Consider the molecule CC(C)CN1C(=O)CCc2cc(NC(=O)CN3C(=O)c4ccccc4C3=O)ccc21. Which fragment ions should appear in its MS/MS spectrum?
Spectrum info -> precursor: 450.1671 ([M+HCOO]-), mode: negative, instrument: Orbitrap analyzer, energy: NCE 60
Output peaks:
44.998=2.6 102.034=4.2 132.045=74.8 133.029=8.8 146.024=100.0 159.032=2.5 160.040=60.3 164.034=5.8 243.113=3.6
